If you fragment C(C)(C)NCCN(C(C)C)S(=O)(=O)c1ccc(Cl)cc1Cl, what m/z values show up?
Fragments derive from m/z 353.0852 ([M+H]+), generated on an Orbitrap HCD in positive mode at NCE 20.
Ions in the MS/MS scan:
44.0495 5
86.0963 100
251.9649 8
268.9913 4
294.0119 14
311.0384 8
353.0848 66
